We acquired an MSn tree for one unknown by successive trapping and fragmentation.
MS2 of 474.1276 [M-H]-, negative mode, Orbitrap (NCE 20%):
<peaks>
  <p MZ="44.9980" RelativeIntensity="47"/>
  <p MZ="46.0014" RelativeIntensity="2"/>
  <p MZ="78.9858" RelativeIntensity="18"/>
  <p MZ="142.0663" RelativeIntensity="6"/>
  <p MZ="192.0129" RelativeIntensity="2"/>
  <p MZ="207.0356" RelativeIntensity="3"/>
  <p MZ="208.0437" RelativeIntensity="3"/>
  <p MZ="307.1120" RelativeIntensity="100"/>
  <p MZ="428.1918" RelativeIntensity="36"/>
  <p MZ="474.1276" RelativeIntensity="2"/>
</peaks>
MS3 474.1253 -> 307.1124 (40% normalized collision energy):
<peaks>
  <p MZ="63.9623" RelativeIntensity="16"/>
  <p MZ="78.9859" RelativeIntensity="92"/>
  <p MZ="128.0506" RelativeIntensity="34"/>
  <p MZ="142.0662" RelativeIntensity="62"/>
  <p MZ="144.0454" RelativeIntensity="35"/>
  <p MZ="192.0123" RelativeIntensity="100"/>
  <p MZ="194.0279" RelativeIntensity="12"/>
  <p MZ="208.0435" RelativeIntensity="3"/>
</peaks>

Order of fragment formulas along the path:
C23H25ClN3O4S- -(C8H6ClNO)-> C15H19N2O3S-
1. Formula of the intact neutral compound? C23H26ClN3O4S
2. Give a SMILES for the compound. CCN(CC)C(=O)Cn1cc(S(=O)(=O)CC(=O)NCc2ccccc2Cl)c2ccccc21
